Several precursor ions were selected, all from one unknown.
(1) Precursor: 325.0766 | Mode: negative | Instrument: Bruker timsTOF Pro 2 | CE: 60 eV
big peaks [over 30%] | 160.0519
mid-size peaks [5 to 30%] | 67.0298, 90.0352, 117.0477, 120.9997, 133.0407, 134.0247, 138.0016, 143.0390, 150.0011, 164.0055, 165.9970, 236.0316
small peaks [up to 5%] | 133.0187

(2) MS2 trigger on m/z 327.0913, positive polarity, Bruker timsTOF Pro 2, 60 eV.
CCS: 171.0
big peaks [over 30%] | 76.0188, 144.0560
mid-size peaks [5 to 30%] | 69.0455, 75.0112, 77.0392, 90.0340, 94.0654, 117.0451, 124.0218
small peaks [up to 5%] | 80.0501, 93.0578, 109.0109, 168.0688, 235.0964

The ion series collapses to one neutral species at 326.0839 from 325.0766 as [M-H]-; 326.0840 from 327.0913 as [M+H]+.
1. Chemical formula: C16H14N4O2S
2. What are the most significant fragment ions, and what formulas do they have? from the [M+H]+ precursor, 144.0560 C8H6N3+; 94.0654 C6H8N+; 77.0392 C6H5+; 76.0188 C5H2N+; 69.0455 C3H5N2+
3. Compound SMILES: c1cnn(-c2ccnc(C(=O)Nc3ccccc3S(C)=O)c2)c1
4. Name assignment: N-(2-methanesulfinylphenyl)-4-(1H-pyrazol-1-yl)pyridine-2-carboxamide
